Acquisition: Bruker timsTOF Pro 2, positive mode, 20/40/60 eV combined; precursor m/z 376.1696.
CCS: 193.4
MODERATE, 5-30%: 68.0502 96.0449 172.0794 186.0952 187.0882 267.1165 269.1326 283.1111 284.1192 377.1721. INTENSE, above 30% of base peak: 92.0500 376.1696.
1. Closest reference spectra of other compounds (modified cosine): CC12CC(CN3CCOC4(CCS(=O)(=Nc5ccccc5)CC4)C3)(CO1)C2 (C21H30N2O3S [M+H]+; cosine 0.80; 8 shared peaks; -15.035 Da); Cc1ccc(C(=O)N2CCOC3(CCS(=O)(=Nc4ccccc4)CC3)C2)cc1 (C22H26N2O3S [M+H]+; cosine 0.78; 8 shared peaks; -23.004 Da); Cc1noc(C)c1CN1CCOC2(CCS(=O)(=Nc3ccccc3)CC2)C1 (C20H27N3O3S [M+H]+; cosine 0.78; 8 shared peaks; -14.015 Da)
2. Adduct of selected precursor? [M+H]+
3. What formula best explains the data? C19H25N3O3S
4. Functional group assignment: tertiary amine; benzene ring; morpholine
5. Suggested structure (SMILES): Cc1nocc1CN1CCOC2(CCS(=O)(=Nc3ccccc3)CC2)C1
6. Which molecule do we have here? 4-[(3-methyl-1,2-oxazol-4-yl)methyl]-9-(phenylimino)-1-oxa-9lambda6-thia-4-azaspiro[5.5]undecan-9-one
